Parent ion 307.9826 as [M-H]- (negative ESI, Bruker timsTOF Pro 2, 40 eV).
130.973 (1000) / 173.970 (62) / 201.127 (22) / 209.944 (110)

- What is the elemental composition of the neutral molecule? C10H12ClNO4S2
- Give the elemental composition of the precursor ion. C10H11ClNO4S2-
- Peak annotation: 173.970 C5H4NO2S2-; 130.973 C5H4ClS-
- What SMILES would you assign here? Cc1cc(S(=O)(=O)NC2CC(C(=O)O)C2)sc1Cl
